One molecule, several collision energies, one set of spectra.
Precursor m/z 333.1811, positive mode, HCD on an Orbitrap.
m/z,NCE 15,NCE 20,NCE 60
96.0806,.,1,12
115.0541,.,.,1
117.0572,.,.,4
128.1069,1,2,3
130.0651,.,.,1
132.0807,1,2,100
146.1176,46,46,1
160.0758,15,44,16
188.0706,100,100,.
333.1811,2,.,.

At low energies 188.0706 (C11H10NO2+) dominates the spectrum; 132.0807 (C9H10N+) does so at high energies.
ADDUCT	[M+H]+
FRAGMENTS	188.0706 C11H10NO2+; 160.0758 C10H10NO+; 146.1176 C7H16NO2+; 132.0807 C9H10N+; 96.0806 C6H10N+
FORMULA	C18H24N2O4
NAME	1-{2-[4-hydroxy-4-(methoxymethyl)piperidin-1-yl]-2-oxoethyl}-1,2,3,4-tetrahydroquinolin-2-one
SMILES	COCC1(O)CCN(C(=O)CN2C(=O)CCc3ccccc32)CC1
